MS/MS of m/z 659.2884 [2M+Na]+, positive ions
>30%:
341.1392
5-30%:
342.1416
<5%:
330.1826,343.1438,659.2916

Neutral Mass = 318.1492
Formula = C16H19FN4O2
Instrument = Bruker timsTOF Pro 2
Collision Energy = 20 eV
Ccs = 255.0
